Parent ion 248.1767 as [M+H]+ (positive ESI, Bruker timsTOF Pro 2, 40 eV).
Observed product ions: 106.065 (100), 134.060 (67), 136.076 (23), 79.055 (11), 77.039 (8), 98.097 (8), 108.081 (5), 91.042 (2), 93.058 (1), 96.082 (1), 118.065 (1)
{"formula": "C14H21N3O", "smiles": "Cc1ccc(C(=O)N2CCC(CN)CC2)c(C)n1"}
